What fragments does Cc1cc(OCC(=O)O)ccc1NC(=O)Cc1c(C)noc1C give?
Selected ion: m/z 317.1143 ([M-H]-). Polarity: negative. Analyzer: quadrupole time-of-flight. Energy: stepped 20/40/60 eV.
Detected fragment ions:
92.049 | 3 [C6H6N-]; 120.045 | 11 [C7H6NO-]; 121.052 | 7; 148.040 | 33 [C8H6NO2-]; 259.109 | 100 [C14H15N2O3-]; 317.114 | 4 [C16H17N2O5-].
CCS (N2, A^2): 184.9
